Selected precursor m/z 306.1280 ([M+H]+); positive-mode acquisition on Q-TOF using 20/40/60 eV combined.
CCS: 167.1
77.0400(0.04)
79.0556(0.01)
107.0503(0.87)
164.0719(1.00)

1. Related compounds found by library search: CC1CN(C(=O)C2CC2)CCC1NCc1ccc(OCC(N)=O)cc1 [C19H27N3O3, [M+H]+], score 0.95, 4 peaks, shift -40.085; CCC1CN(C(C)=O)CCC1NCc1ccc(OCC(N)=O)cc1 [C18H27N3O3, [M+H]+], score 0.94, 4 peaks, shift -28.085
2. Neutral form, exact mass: 305.1198
3. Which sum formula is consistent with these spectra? C15H19N3O2S
4. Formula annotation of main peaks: 164.0719 C9H10NO2+; 107.0503 C7H7O+; 77.0400 C6H5+
5. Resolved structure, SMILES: CCc1nc(CNCc2ccc(OCC(N)=O)cc2)cs1
